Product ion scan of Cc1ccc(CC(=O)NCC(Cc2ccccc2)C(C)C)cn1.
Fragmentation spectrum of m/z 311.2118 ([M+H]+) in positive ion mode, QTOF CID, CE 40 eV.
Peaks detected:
134.061: 1000 (C8H8NO+); 107.073: 894 (C7H9N+); 205.134: 731 (C12H17N2O+); 311.213: 621 (C20H27N2O+); 91.055: 249 (C7H7+); 106.066: 224 (C7H8N+); 151.087: 216 (C8H11N2O+); 177.103: 174 (C10H13N2O+); 164.095: 123 (C9H12N2O+); 105.070: 84 (C8H9+); 121.077: 69 (C7H9N2+); 219.149: 28 (C13H19N2O+); 79.055: 26 (C6H7+)
Ion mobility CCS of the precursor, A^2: 180.6
